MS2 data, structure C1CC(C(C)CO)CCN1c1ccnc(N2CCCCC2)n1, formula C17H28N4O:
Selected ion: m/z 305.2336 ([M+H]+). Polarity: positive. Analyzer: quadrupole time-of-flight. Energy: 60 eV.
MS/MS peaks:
84.0807 12 C5H10N+
107.0481 13 C7H7O+
123.0670 16 C5H7N4+
134.0723 16 C7H8N3+
135.0669 23 C6H7N4+
149.0831 18 C7H9N4+
161.0844 15
162.1031 54 C9H12N3+
189.1145 19 C10H13N4+
191.1295 100 C10H15N4+
205.1448 24 C11H17N4+
217.1448 24 C12H17N4+
231.1613 14 C13H19N4+
245.1765 31 C14H21N4+
249.1709 16 C13H21N4O+
273.2072 24 C16H25N4+
275.1866 45 C15H23N4O+
303.2187 18
305.2337 23 C17H29N4O+
CCS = 180.5
